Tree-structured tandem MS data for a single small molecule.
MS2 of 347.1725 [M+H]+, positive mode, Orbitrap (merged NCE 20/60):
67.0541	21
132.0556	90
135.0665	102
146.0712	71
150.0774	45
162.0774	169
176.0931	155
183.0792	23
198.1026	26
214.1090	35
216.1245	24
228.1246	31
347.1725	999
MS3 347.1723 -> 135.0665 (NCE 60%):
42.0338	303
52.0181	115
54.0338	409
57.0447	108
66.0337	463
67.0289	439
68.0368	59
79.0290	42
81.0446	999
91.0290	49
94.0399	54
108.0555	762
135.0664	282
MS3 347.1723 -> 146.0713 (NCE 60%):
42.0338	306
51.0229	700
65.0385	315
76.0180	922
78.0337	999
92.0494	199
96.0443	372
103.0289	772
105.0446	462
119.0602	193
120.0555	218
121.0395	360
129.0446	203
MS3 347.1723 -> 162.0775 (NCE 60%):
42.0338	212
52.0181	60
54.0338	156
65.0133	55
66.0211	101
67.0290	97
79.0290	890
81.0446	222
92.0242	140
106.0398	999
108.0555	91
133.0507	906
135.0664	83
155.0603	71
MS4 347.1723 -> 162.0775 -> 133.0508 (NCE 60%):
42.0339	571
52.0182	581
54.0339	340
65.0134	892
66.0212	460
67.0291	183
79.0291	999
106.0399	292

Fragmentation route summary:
C18H19N8+ -(C12H12N4)-> C6H7N4+
C18H19N8+ -(C10H11N5)-> C8H8N3+
C18H19N8+ -(C11H11N3)-> C7H8N5+ -(CH3N)-> C6H5N4+
Formula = C18H18N8
Smiles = Cn1cnc2c(N3CC4CN(c5ncccc5C#N)CC4C3)ncnc21
